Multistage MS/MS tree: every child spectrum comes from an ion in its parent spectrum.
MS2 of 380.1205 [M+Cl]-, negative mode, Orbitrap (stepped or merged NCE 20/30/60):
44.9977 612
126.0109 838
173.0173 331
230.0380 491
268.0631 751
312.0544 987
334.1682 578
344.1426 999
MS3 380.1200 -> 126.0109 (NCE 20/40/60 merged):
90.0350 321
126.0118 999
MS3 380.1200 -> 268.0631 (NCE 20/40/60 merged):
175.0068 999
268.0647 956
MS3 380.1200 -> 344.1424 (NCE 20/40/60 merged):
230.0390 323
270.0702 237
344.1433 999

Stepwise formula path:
C18H23ClN3O2S- -(ClH)-> C18H22N3O2S-
- Elemental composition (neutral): C18H23N3O2S
- Compound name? (Chimeric precursor selection)
- Annotated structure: CCCCOCCCN1CC(=O)C(c2nc3ccccc3s2)=C1N
